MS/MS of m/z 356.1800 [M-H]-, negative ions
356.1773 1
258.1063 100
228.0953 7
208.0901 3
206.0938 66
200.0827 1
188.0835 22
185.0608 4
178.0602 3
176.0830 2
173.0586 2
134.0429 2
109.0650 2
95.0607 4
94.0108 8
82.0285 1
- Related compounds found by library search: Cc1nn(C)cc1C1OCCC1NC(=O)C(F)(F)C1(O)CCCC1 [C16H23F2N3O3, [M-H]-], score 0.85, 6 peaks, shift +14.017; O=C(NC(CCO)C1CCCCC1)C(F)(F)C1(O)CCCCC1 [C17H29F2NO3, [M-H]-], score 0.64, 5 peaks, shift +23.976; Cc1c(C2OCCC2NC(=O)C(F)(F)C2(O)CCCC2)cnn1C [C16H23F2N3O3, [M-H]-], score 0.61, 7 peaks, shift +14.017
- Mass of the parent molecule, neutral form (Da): 357.1864
- From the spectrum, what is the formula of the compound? C17H25F2N3O3
- Propose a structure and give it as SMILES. Cc1nn(C)cc1C1OCCC1NC(=O)C(F)(F)C1(O)CCCCC1
- Which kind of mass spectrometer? Bruker timsTOF Pro 2
- Which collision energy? 40 eV
- Collision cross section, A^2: 184.9
